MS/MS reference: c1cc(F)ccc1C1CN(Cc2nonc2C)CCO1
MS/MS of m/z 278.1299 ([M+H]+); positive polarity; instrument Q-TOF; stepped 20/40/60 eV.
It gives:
MZ | 103.0550 | 109.0455 | 121.0456 | 123.0615 | 130.0659 | 133.0456 | 135.0499 | 137.0651 | 140.0824 | 148.0565 | 150.0722 | 181.0904 | 194.0985 | 221.1094 | 237.1041 | 278.1305
intensity | 9 | 12 | 7 | 13 | 7 | 16 | 26 | 7 | 10 | 45 | 100 | 100 | 24 | 36 | 6 | 69
ann | - | C7H6F+ | C8H6F+ | C8H8F+ | - | C9H6F+ | C8H6FN+ | C8H8FN+ | C6H10N3O+ | C9H7FN+ | C9H9FN+ | C10H12FNO+ | C11H13FNO+ | - | - | C14H17FN3O2+
